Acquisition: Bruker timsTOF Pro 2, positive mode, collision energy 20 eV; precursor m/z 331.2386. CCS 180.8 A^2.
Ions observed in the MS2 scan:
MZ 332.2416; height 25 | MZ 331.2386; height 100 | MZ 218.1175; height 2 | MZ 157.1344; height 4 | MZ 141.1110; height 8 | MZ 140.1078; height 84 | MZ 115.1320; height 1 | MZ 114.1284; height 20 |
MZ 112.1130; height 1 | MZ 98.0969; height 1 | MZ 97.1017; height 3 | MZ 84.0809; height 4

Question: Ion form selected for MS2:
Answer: [M+H]+
Question: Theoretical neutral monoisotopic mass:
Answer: 330.2307
Question: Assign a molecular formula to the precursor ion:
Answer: C20H31N2O2+
Question: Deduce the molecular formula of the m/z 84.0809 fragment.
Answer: C5H10N+
Question: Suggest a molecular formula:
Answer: C20H30N2O2
Question: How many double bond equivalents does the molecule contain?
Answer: 7
Question: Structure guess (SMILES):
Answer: N1(C(=O)NCC2(c3ccccc3)CCOCC2)CCCC(C)CC1
